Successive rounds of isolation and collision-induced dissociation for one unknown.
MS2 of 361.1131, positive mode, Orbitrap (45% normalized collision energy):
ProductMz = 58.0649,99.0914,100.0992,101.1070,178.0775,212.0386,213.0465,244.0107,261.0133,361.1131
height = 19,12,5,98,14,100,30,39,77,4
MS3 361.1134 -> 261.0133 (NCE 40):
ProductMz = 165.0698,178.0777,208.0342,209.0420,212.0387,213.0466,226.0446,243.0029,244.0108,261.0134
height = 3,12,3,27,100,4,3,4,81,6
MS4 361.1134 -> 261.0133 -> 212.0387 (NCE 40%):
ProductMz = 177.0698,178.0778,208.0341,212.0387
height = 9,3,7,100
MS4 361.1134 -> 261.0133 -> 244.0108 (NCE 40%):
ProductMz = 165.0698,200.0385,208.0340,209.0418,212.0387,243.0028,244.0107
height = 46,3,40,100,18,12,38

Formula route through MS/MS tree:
C19H22ClN2OS+ -(C5H12N2)-> C14H10ClOS+ -(HOS)-> C14H9Cl+
C19H22ClN2OS+ -(C5H12N2)-> C14H10ClOS+ -(HO)-> C14H9ClS+
Which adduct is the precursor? [M+H]+
Formula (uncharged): C19H21ClN2OS
2D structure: CN1CCN(C2Cc3ccccc3[S+]([O-])c3ccc(Cl)cc32)CC1
